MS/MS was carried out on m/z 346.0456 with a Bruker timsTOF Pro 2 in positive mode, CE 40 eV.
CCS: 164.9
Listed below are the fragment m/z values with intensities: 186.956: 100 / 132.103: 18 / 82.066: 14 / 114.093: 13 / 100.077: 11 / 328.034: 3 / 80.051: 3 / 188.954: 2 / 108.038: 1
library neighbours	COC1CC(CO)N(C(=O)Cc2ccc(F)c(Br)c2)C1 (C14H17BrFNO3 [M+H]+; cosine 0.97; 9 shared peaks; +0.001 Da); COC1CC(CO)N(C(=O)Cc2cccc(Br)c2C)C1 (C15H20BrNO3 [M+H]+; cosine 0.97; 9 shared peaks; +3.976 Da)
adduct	[M+H]+
formula	C14H17BrFNO3
groups	amide, alcohol, methoxy, benzene ring, pyrrolidine, aryl fluoride, aryl bromide
smiles	COC1CC(CO)N(C(=O)Cc2ccc(F)cc2Br)C1
